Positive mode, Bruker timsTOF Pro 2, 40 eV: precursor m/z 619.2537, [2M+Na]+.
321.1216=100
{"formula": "C17H18N2O3", "fragments": "321.1216 C17H18N2NaO3+", "rdbe": "10"}
